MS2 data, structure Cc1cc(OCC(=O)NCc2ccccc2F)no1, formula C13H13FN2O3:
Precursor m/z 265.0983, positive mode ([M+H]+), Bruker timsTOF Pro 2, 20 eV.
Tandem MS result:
+++ (> 30 %) | 109.045 [C7H6F+]
++ (5–30 %) | 112.040 [C5H6NO2+], 140.035 [C6H6NO3+], 166.067 [C9H9FNO+], 190.067, 265.100 [C13H14FN2O3+]
+ (≤ 5 %) | 125.041, 208.078
